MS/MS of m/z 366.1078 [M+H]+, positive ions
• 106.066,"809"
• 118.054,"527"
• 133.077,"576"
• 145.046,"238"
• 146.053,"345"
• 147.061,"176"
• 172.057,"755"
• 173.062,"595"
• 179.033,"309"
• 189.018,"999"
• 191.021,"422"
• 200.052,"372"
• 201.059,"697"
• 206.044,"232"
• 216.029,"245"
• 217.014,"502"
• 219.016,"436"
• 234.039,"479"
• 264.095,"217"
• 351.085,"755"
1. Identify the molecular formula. C20H16FN3OS
2. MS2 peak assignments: 351.085 C19H14FN3OS+
3. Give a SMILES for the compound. CCc1ccnc(-c2nc3sc(C)c(-c4ccc(F)cc4)c3c(=O)[nH]2)c1
4. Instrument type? Bruker timsTOF Pro 2
5. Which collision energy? 60 eV
6. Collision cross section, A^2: 188.8
